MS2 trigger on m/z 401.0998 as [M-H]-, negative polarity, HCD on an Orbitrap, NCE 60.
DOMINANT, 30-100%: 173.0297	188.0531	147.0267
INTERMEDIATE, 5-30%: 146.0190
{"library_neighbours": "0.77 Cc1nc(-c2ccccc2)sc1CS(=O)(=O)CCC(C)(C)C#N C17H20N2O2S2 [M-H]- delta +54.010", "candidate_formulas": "C20H22N2O3S2 (-0.3 ppm), C20H20ClFN4S (-2.6 ppm), C15H17F3N6O2S (-3.7 ppm); 99 CHNOPSFCl formulas within 5 ppm", "formula": "C20H22N2O3S2", "smiles": "COc1ccc(S(=O)(=O)NCCc2sc(-c3ccccc3)nc2C)cc1C"}
